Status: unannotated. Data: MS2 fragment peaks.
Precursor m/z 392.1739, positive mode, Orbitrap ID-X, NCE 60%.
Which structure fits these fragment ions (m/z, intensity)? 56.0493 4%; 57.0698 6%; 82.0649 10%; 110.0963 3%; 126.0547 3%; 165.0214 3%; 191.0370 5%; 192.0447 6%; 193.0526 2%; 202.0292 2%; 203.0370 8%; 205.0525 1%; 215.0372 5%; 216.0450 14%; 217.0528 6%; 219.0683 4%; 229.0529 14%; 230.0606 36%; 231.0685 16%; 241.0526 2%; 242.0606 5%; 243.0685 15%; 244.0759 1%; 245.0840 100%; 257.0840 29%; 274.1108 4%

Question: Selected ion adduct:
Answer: [M+H]+
Question: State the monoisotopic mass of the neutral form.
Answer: 391.1663
Question: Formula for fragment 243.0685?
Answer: C14H12ClN2+
Question: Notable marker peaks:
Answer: 57.0698 = butyl cation
Question: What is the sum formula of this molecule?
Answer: C20H26ClN3O3
Question: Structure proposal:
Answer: CC(C)(C)OC(=O)N1CCC(C(C)(O)c2ccc3cnc(Cl)cc3n2)CC1
